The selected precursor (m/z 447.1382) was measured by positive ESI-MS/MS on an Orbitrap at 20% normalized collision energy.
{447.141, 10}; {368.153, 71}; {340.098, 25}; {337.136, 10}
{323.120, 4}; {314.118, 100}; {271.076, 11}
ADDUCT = [M+H]+
FORMULA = C22H23FN2O5S
FRAGMENTS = 368.153 C21H21FN2O3+; 337.136 C20H18FN2O2+; 323.120 C19H16FN2O2+
CLASS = Phenylpropanoids and polyketides > 2-arylbenzofuran flavonoids
GROUPS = amide; alcohol; aniline nitrogen; sulfonamide; benzene ring; furan; aryl fluoride
NAME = Nesbuvir
SMILES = CNC(=O)c1c(-c2ccc(F)cc2)oc2cc(N(CCO)S(C)(=O)=O)c(C3CC3)cc12
